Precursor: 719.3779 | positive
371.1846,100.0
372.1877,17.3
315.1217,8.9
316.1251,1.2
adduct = [2M+Na]+
formula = C21H24N4O
precursor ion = C42H48N8NaO2+
fragments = 371.1846 C21H24N4NaO+; 315.1217 C17H16N4NaO+
name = 1-tert-butyl-N-(2,2-diphenylethyl)-1H-1,2,4-triazole-3-carboxamide
smiles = CC(C)(C)n1cnc(C(=O)NCC(c2ccccc2)c2ccccc2)n1
instrument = Bruker timsTOF Pro 2
collision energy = 40 eV
ccs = 287.2
